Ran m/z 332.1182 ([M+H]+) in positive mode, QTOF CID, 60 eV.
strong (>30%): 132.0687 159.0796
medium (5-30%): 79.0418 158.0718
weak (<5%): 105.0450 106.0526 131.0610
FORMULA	C15H17N5O2S
SMILES	Cn1cc(S(=O)(=O)Nc2ccc3[nH]c(C4CCC4)nc3c2)cn1
